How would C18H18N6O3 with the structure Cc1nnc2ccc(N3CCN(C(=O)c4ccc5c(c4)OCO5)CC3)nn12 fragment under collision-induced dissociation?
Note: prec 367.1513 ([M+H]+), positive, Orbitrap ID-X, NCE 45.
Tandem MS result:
367.150 13 C18H19N6O3+
218.081 28 C12H12NO3+
176.093 5 C8H10N5+
149.023 100 C8H5O3+
135.066 16 C6H7N4+
70.065 17 C4H8N+
